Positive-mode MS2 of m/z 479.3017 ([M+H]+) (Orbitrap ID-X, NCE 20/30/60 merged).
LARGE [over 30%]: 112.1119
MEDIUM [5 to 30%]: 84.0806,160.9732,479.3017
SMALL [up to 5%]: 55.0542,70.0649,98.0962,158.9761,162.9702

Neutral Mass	478.2944
Precursor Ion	C28H39N4O3+
Fragments	112.1119 C7H14N+, 84.0806 C5H10N+
Diagnostic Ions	84.0806 = tetrahydropyridinium (piperidine type)
Formula	C28H38N4O3
Rdbe	12
Groups	methoxy, tertiary amine, aniline nitrogen, benzene ring, pyridine, piperidine, pyrrolidine
Smiles	COc1cc2c(NC3CCN(C)CC3)cc(-c3ccc(C)o3)nc2cc1OCCCN1CCCC1
